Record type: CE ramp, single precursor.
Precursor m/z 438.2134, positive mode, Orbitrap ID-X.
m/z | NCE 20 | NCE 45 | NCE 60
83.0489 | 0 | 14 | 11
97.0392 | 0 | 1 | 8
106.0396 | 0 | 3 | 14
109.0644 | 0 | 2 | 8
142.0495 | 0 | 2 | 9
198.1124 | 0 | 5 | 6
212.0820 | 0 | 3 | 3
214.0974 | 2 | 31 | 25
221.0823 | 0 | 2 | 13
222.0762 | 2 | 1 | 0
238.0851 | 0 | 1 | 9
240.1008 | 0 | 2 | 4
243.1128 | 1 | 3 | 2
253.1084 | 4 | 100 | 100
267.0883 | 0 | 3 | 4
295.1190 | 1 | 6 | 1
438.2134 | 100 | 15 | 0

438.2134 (C23H28N5O4+) dominates at low energy and 253.1084 (C14H13N4O+) at high energy.
{"adduct": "[M+H]+", "fragments": "253.1084 C14H13N4O+; 221.0823 C13H9N4+; 83.0489 C5H7O+", "formula": "C23H27N5O4", "smiles": "COc1ccc(-c2nc3cnccn3c2NCCC(=O)N2CCC3(CC2)OCCO3)cc1", "name": "1-{1,4-DIOXA-8-AZASPIRO[4.5]DECAN-8-YL}-3-{[2-(4-METHOXYPHENYL)IMIDAZO[1,2-A]PYRAZIN-3-YL]AMINO}PROPAN-1-ONE"}
